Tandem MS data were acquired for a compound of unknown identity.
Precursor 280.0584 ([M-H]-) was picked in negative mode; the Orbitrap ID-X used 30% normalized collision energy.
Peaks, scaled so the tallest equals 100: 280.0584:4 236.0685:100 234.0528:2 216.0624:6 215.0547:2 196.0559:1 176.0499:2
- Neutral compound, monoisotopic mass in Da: 281.0664
- What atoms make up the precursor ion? C14H9F3NO2-
- What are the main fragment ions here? 236.0685 C13H9F3N-, 216.0624 C13H8F2N-
- Which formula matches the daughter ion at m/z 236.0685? C13H9F3N-
- Observed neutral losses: CO2 (carbon dioxide) to 236.0685
- So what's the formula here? C14H10F3NO2
- From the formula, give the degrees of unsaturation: 9
- Compound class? Benzenoids > Benzene and substituted derivatives > Benzoic acids and derivatives
- Groups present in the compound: carboxylic acid, aniline nitrogen, benzene ring, trifluoromethyl
- Annotation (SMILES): O=C(O)c1ccccc1Nc1cccc(C(F)(F)F)c1
- Name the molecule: flufenamic acid
